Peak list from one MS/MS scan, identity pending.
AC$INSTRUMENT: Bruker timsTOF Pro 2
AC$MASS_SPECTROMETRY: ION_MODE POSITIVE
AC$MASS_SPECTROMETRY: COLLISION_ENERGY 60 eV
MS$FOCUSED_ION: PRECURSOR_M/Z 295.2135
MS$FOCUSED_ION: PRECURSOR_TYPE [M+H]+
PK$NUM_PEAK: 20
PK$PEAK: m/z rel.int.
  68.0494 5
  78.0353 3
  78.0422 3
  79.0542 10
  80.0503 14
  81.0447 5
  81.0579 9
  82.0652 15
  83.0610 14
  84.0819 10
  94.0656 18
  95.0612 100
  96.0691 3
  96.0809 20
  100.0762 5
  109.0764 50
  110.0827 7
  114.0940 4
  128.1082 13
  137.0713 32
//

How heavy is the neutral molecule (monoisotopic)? 294.2056. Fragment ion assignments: 137.0713 C7H9N2O+, 109.0764 C6H9N2+, 96.0809 C6H10N+, 95.0612 C5H7N2+, 94.0656 C6H8N+. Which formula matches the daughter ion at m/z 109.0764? C6H9N2+. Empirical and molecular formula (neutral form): C15H26N4O2. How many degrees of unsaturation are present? 5. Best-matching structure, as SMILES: COC1CC(CN(C)C(=O)CCc2cncn2C)N(C)C1. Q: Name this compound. N-{[(2S,4S)-4-methoxy-1-methylpyrrolidin-2-yl]methyl}-N-methyl-3-(1-methyl-1H-imidazol-5-yl)propanamide.
